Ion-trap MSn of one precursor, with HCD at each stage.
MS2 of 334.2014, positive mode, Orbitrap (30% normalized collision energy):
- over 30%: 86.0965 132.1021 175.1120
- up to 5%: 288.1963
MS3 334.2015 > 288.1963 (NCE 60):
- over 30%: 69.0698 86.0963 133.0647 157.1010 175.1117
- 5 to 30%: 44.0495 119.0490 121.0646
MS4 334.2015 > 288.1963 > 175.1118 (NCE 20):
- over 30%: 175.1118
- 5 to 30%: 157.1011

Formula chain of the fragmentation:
C19H28NO4+ -(CH2O2)-> C18H26NO2+ -(C6H11NO)-> C12H15O+
Which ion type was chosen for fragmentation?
[M+H]+
Suggest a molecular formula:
C19H27NO4
Output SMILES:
CCC(C)C(NC(=O)Cc1ccc2c(c1)CCC(C)(C)O2)C(=O)O
